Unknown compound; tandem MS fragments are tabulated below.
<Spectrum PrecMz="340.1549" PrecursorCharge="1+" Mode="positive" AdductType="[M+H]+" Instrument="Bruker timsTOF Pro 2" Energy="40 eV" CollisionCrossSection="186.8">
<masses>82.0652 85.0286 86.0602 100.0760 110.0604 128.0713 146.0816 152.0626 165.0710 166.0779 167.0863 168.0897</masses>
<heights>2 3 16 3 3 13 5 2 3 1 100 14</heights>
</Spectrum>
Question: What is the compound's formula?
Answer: C20H21NO4
Question: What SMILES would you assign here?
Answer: O=C(O)CC1CN(C(=O)Cc2ccc(-c3ccccc3)cc2)CCO1
